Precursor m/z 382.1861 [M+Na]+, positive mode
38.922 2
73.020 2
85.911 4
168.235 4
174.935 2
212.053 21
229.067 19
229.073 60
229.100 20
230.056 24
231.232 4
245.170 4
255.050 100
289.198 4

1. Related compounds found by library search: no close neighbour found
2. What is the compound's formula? C18H25N5O3
3. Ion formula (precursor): C18H25N5NaO3+
4. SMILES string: Cc1nn(CC(=O)NC(=O)NC2CCCC(C)C2C)c(=O)c(C#N)c1C
5. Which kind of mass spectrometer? Bruker timsTOF Pro 2
6. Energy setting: 40 eV
7. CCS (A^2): 198.7
